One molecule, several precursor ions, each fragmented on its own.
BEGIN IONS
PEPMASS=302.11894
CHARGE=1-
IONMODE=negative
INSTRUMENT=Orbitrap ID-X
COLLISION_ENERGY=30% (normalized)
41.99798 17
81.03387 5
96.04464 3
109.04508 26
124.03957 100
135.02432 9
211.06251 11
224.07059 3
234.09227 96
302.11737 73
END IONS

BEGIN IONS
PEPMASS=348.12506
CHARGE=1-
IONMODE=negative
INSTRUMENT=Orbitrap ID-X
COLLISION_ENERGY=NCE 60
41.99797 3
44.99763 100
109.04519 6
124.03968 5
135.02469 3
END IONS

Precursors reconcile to 303.1262 from 302.11894 as [M-H]-, 303.1269 from 348.12506 as [M+HCOO]-.
Formula	C17H18FNO3
Smiles	O=C(Cc1ccc(F)cc1)NCC(O)(c1ccco1)C1CC1
